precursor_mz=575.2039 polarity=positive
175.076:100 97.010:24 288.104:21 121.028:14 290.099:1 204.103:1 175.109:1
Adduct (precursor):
[2M+H]+
Predicted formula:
C16H17NO2S
Sum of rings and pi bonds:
9
What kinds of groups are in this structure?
amide, benzene ring, thiophene
Identify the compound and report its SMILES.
O=C(NCc1cccs1)c1ccc(OCC2CC2)cc1
Instrument:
Bruker timsTOF Pro 2
Energy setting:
40 eV
CCS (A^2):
246.9
